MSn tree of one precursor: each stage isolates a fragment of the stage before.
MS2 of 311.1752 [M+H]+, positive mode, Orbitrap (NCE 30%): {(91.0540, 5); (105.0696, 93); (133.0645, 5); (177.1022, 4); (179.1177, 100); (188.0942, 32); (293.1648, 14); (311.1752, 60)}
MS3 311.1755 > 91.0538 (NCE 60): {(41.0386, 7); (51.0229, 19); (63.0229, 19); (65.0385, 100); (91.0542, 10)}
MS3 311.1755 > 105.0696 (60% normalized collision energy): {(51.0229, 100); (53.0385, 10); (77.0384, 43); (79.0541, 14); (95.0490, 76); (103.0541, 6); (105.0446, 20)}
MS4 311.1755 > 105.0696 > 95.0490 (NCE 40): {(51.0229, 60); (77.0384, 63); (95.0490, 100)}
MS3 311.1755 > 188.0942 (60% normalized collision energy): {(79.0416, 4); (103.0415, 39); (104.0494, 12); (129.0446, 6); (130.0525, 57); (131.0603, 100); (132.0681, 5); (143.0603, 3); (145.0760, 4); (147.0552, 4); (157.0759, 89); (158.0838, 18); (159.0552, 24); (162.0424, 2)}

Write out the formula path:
C19H23N2O2+ -(C12H16N2O2)-> C7H7+
C19H23N2O2+ -(C11H14N2O2)-> C8H9+
C19H23N2O2+ -(C8H11O)-> C11H12N2O+
Question: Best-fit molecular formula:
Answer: C19H22N2O2
Question: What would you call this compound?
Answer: N-(2-morpholin-4-ylphenyl)-3-phenylpropanamide
Question: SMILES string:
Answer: O=C(CCc1ccccc1)Nc1ccccc1N1CCOCC1
